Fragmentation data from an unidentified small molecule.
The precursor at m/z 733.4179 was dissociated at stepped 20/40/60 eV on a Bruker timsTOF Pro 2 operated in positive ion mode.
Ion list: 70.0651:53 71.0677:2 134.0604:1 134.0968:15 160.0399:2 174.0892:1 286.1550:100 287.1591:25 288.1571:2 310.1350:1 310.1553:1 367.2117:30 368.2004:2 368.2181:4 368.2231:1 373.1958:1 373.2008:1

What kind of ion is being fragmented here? [2M+H]+. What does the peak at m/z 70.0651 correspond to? C4H8N+. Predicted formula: C21H26N4O2. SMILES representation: Cn1cccc1C1CCCN1C(=O)NCc1cccc(C(=O)NC2CC2)c1.
